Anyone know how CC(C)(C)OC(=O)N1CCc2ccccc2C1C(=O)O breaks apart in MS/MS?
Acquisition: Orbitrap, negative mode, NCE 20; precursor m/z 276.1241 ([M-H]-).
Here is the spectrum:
246.1123,4 <C14H16NO3->
232.1331,8 <C14H18NO2->
176.0707,7 <C10H10NO2->
175.0631,21 <C10H9NO2->
146.0604,100 <C9H8NO->
133.0498,3
130.0655,29 <C9H8N->
128.0498,4 <C9H6N->
119.0494,10 <C8H7O->
117.0550,5
75.9796,6
73.0653,21 <C4H9O->
57.0339,2 <C3H5O->
41.9980,4 <CNO->
